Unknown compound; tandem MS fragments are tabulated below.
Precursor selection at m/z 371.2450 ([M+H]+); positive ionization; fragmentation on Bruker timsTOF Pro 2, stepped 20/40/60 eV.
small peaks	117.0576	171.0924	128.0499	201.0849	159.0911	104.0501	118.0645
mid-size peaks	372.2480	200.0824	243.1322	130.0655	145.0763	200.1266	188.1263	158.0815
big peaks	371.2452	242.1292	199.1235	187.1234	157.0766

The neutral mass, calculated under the [M+H]+ assumption, is 371.2450 - 1.0073 = 370.2377 Da.
Formula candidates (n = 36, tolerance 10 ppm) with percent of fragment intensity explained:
C12H32FN8O2P +2.0 ppm, 57%
C21H30N4O2 +2.3 ppm, 79%
C11H28F2N10O2 +3.4 ppm, 53%
Given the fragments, C21H30N4O2 is the most plausible formula (+2.3 ppm; RDBE 9).
Observed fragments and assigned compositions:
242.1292 C14H16N3O+, loss of C7H15NO
200.0824 C11H10N3O+, loss of C10H21NO
199.1235 C13H15N2+, loss of C8H16N2O2
187.1234 C12H15N2+, loss of C9H16N2O2
157.0766 C10H9N2+, loss of C11H22N2O2
Fragment-to-structure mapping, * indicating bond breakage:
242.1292 *C(=O)NCc1cn(-c2ccccc2)nc1C(C)C
200.0824 *C(=O)NCc1cn(-c2ccccc2)nc1*
199.1235 *Cc1cn(-c2ccccc2)nc1C(C)C
187.1234 *c1cn(-c2ccccc2)nc1C(C)C
Match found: C21H30N4O2 / CC(C)c1nn(-c2ccccc2)cc1CNC(=O)NC1CCOC(C)(C)C1
